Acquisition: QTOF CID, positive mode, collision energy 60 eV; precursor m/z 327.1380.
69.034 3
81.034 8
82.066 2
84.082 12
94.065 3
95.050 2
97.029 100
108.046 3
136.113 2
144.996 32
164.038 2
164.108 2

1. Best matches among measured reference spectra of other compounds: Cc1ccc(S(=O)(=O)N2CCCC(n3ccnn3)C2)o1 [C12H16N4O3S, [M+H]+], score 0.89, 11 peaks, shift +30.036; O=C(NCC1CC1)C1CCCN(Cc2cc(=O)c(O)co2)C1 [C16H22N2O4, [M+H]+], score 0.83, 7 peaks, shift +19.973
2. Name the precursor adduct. [M+H]+
3. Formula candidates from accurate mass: C15H22N2O4S (+2.1 ppm), C11H22N2O9 (-5.5 ppm), C16H23O5P (+7.4 ppm); 53 CHNOPSFCl formulas within 10 ppm
4. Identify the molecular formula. C15H22N2O4S
5. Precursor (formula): C15H23N2O4S+
6. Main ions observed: 144.996 C5H5O3S+; 84.082 C5H10N+; 81.034 C5H5O+
7. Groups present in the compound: amide, sulfonamide, piperidine, pyrrolidine, furan
8. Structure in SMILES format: Cc1ccc(S(=O)(=O)N2CCCCC2C(=O)N2CCCC2)o1
